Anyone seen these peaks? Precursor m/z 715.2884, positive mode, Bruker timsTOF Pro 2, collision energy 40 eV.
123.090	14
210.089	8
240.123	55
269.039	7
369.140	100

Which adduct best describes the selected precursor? [2M+Na]+. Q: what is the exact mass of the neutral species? 346.1493. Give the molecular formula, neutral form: C19H20F2N2O2. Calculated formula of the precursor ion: C38H40F4N4NaO4+. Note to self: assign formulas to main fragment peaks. 210.089 C12H13NNaO+, 123.090 C5H12N2Na+. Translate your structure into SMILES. NCC1CCN(C(=O)C(Oc2ccc(F)c(F)c2)c2ccccc2)C1.
